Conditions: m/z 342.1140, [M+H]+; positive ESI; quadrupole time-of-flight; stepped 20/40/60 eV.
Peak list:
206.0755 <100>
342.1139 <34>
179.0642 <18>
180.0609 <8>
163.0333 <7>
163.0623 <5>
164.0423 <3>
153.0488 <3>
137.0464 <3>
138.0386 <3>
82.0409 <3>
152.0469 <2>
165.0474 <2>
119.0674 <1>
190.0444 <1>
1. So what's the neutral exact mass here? 341.1059
2. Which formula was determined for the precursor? C15H16N7OS+
3. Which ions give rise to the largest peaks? 206.0755 C10H12N3S+; 163.0623 C7H7N4O+; 163.0333 C8H7N2S+
4. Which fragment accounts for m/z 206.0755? C10H12N3S+
5. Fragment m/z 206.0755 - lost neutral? C5H4N4O
6. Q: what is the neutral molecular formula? C15H15N7OS
7. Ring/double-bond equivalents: 12
8. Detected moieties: aniline nitrogen, thiophene, pyrimidine
9. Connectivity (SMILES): Cc1sc2ncnc(NC(C)c3nnc4c(=O)[nH]ccn34)c2c1C
